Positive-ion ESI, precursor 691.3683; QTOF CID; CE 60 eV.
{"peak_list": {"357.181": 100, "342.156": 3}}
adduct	[2M+Na]+
neutral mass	334.1893
formula	C18H26N2O4
